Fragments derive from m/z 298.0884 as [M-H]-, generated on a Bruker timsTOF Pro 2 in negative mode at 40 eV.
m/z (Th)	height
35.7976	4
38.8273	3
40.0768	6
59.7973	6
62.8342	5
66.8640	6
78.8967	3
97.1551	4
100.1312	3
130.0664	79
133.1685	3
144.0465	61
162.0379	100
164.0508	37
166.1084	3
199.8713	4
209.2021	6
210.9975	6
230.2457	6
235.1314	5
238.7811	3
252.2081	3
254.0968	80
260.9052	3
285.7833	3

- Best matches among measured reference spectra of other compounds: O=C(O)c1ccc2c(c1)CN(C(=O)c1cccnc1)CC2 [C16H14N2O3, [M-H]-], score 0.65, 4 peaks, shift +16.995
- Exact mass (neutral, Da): 299.0958
- Chemical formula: C17H14FNO3
- Fragment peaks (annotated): 254.0968 C16H13FNO-, 162.0379 C9H5FNO-, 130.0664 C9H8N-
- Structure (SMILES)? O=C(O)c1ccc2c(c1)CN(C(=O)c1cccc(F)c1)CC2
